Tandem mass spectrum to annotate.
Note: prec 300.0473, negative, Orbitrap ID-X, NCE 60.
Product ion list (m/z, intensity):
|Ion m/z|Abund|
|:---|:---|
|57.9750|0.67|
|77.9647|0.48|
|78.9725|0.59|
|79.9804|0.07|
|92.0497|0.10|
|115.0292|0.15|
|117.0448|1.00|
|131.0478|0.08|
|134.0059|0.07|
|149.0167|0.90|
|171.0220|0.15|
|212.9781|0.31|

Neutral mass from [M-H]-: 300.0473 + 1.0073 = 301.0546 Da.
Candidates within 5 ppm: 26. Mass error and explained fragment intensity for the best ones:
C10H17ClFNO4S -1.7 ppm, 71%
C11H15N3O3S2 -3.0 ppm, 100%
C9H9F2N7OS -3.8 ppm, 68%
C11H12FN3O4S +4.4 ppm, 93%
Formula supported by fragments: C11H15N3O3S2, -3.0 ppm, RDBE 6.
Fragment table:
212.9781 C7H5N2O2S2-, loss of morpholine (C4H9NO)
149.0167 C7H5N2S-, loss of C4H9NO3S
78.9725 HNO2S-, loss of C11H13N2OS
77.9647 NO2S-, loss of C11H14N2OS
57.9750 CNS-, loss of C10H14N2O3S
For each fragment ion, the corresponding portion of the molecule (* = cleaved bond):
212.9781 *C(=S)Nc1ccc(S(N)(=O)=O)cc1
78.9725 *S(N)(=O)=O
77.9647 *S(N)(=O)=O
Our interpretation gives N-(4-sulfamoylphenyl)morpholine-4-carbothioamide (C11H15N3O3S2): NS(=O)(=O)c1ccc(NC(=S)N2CCOCC2)cc1
